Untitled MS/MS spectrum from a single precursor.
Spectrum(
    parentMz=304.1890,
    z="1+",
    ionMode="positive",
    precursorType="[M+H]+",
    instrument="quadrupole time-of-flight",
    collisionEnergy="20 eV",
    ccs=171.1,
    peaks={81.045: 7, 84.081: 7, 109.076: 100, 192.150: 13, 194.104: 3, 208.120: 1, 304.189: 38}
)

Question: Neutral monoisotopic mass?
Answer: 303.1808
Question: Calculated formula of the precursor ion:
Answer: C14H22N7O+
Question: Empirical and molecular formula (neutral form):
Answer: C14H21N7O
Question: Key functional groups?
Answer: amide, tertiary amine, piperidine, pyrazole
Question: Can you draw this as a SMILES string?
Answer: CCn1nccc1CN1CCCC(n2cnc(C(N)=O)n2)C1
